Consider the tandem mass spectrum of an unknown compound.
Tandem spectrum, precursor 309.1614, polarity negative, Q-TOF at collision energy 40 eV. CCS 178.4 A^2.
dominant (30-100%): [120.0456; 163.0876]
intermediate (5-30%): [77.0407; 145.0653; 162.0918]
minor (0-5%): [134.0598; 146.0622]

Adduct [M-H]- -> M = 309.1614 + 1.0073 = 310.1687 Da
The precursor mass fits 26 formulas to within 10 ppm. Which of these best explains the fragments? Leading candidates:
C19H22N2O2 +1.8 ppm, 100%
C16H23FN2O3 -1.9 ppm, 100%
C14H23ClN6 +4.5 ppm, 100%
C12H19FN8O +6.7 ppm, 100%
No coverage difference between C19H22N2O2 and C14H23ClN6 was observed; formula = C19H22N2O2 (+1.8 ppm, RDBE 10).
Reading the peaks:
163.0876 C9H11N2O-, loss of C10H10O
162.0918 C10H12NO-, loss of C9H9NO
146.0622 C9H8NO-, loss of C10H13NO
145.0653 C10H9O-, loss of C9H12N2O
120.0456 C7H6NO-, loss of C12H15NO
77.0407 C6H5-, loss of C13H16N2O2
Fragments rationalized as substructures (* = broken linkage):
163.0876 *NCCNC(=O)c1ccccc1
162.0918 *NC(=O)CC(C)c1ccccc1
146.0622 *CCNC(=O)c1ccccc1
145.0653 *C(=O)CC(C)c1ccccc1
Formula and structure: C19H22N2O2; CC(CC(=O)NCCNC(=O)c1ccccc1)c1ccccc1
